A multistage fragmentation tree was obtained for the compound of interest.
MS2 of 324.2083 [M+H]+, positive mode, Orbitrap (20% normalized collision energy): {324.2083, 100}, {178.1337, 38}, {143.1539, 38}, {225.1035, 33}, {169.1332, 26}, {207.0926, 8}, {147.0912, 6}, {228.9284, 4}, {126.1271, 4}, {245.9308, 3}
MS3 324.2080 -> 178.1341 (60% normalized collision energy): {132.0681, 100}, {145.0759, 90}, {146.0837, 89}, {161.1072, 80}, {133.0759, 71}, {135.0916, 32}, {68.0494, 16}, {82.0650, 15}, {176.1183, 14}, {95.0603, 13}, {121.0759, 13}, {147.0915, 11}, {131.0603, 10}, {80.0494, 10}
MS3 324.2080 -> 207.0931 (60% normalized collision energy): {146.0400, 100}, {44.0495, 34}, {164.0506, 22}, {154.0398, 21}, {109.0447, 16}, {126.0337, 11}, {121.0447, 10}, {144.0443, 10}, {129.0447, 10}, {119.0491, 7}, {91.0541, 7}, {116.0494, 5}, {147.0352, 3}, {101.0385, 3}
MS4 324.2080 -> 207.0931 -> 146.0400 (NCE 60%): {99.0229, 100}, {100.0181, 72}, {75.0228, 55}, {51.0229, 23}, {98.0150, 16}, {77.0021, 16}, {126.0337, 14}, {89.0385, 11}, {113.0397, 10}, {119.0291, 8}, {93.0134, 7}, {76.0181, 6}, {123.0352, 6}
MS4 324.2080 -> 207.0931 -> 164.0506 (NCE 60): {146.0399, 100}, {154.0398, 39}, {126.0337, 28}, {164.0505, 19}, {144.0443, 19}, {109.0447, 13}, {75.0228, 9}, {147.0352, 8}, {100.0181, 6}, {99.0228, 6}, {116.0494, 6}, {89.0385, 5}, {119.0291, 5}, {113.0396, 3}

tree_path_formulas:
C17H27FN3O2+ -(C7H11FO2)-> C10H16N3+
C17H27FN3O2+ -(C6H15NO)-> C11H12FN2O+ -(C2H7NO)-> C9H5FN+
C17H27FN3O2+ -(C6H15NO)-> C11H12FN2O+ -(C2H5N)-> C9H7FNO+
1. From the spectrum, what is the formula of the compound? C17H26FN3O2
2. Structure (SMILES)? CN(CCNC(=O)NCC(O)c1cccc(F)c1)C1CCCC1
